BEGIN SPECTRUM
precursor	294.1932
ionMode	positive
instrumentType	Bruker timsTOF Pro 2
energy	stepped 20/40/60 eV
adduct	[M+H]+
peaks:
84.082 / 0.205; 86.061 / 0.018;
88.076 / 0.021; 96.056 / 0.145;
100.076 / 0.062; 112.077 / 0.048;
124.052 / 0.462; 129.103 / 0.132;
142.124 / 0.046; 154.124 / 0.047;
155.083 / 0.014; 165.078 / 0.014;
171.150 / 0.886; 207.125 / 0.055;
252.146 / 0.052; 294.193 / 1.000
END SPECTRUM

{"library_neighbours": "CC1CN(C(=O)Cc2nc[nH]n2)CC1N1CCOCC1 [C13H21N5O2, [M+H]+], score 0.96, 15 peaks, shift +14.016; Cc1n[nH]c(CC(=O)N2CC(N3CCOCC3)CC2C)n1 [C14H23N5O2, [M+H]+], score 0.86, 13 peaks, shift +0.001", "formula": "C14H23N5O2", "diagnostic_ions": "100.076 = methylene-morpholinium", "smiles": "O=C(Cc1nc(C)n[nH]1)N1CC(C)C(N2CCOCC2)C1"}
